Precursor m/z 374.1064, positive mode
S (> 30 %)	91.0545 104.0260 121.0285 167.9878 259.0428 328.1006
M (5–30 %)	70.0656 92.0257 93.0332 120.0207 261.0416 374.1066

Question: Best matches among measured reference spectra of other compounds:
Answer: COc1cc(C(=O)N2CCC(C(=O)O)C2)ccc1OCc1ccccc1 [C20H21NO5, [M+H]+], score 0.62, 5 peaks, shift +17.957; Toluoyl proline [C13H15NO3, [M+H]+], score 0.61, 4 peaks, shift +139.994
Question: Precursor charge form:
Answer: [M+H]+
Question: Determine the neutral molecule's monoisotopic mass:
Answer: 373.0984
Question: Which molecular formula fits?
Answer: C19H19NO5S
Question: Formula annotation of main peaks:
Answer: 259.0428 C14H11O3S+, 167.9878 C7H4O3S+, 91.0545 C7H7+
Question: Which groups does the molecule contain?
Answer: carboxylic acid; amide; sulfone; benzene ring; pyrrolidine
Question: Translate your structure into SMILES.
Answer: O=C(O)C1CCCN1C(=O)c1ccc(S(=O)(=O)Cc2ccccc2)cc1
Question: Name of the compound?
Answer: (2R)-1-(4-phenylmethanesulfonylbenzoyl)pyrrolidine-2-carboxylic acid
Question: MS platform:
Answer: Bruker timsTOF Pro 2
Question: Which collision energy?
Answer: stepped 20/40/60 eV
Question: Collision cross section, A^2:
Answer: 189.6
